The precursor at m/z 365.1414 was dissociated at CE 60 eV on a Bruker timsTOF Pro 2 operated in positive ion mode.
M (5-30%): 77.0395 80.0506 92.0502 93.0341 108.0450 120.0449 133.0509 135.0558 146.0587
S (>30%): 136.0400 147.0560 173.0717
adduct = [M+H]+
formula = C20H17FN4O2
smiles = Fc1ccc(-c2noc(C3CCCN(c4nc5ccccc5o4)C3)n2)cc1
